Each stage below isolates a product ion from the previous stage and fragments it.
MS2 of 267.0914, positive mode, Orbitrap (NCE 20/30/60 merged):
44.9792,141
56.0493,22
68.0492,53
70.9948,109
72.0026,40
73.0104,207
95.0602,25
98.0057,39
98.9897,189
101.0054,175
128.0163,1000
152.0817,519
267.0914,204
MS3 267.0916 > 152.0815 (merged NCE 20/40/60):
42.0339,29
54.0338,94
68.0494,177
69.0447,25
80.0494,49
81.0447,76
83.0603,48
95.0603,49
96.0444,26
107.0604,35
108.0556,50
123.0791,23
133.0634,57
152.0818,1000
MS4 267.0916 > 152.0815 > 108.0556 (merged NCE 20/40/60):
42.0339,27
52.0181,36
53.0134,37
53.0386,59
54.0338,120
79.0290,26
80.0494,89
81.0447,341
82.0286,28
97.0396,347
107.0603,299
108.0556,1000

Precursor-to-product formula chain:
C11H15N4O2S+ -(C4H5NOS)-> C7H10N3O+ -(C2H4O)-> C5H6N3+
1. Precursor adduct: [M+H]+
2. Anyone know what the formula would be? C11H14N4O2S
3. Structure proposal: COc1nscc1CN(C)c1nccc(CO)n1
